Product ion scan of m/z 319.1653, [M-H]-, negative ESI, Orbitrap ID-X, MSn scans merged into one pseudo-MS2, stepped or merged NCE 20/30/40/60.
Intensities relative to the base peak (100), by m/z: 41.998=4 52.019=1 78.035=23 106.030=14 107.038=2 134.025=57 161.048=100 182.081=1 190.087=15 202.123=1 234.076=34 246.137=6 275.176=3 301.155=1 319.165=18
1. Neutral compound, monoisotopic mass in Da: 320.1736
2. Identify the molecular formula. C17H24N2O4
3. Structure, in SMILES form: CCOc1ccc(NC(=O)CC(C(=O)O)N2CCCCC2)cc1
